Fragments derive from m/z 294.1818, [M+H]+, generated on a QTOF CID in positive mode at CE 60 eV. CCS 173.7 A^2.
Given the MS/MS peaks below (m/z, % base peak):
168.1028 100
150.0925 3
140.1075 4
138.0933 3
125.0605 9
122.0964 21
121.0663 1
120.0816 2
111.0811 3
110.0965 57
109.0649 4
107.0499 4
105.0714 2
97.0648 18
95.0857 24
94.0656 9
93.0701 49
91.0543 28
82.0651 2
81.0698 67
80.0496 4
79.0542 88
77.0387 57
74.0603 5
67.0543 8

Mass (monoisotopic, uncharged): 293.1739
Identify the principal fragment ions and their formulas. 168.1028 C9H14NO2+, 81.0698 C6H9+, 79.0542 C6H7+
Provide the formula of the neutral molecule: C15H23N3O3
Compute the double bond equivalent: 6
Compound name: (3aS,6aR)-2-[(3-butyl-1,2,4-oxadiazol-5-yl)methyl]-octahydrocyclopenta[c]pyrrole-3a-carboxylic acid
Which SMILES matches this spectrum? n1oc(CN2CC3CCCC3(C(=O)O)C2)nc1CCCC
